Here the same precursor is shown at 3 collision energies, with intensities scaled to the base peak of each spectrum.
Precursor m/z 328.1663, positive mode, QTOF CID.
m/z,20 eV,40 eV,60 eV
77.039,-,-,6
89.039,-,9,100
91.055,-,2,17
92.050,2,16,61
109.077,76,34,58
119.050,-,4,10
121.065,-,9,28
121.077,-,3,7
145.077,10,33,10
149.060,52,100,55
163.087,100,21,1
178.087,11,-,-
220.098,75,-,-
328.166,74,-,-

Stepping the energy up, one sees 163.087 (C9H11N2O+) lose its lead to 89.039 (C7H5+).
{"adduct": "[M+H]+", "fragments": "220.098 C12H14NO3+, 178.087 C10H12NO2+, 163.087 C9H11N2O+, 149.060 C9H9O2+, 145.077 C9H9N2+, 121.065 C8H9O+, 119.050 C8H7O+, 109.077 C6H9N2+", "formula": "C18H21N3O3", "smiles": "COCc1cccc(C(=O)NCCC(=O)Nc2ccc(C)cn2)c1", "name": "3-{[3-(methoxymethyl)phenyl]formamido}-N-(5-methylpyridin-2-yl)propanamide"}
